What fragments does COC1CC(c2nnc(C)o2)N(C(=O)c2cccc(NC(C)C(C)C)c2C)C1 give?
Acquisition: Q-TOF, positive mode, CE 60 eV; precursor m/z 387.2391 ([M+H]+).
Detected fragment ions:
ProductMz  abundance  ion
77.039  0.23  C6H5+
79.055  0.38
91.055  0.12  C7H7+
105.067  0.14
106.066  1.00  C7H8N+
118.066  0.26  C8H8N+
120.083  0.11
132.081  0.18  C9H10N+
133.090  0.24  C9H11N+
134.060  0.13  C8H8NO+
134.097  0.23  C9H12N+
146.097  0.24  C10H12N+
160.113  0.18  C11H14N+
161.120  0.17  C11H15N+
176.144  0.24  C12H18N+
204.139  0.11  C13H18NO+
CCS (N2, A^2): 200.2
